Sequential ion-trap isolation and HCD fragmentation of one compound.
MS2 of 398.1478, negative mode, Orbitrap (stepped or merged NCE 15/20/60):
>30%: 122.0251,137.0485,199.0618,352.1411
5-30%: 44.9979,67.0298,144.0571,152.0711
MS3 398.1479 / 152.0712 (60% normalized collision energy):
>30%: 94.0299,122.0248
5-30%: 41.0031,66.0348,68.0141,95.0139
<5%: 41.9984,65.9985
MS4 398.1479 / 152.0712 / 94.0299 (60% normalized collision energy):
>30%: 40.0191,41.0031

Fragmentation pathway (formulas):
C19H20N5O5-, minus C11H10N4O3 gives C8H10NO2-, minus C3H6O gives C5H4NO-
{"adduct": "[M+HCOO]-", "formula": "C18H19N5O3", "smiles": "c1cn(-c2ncccc2CNC(=O)Nc2cc(OC)ccc2OC)cn1"}
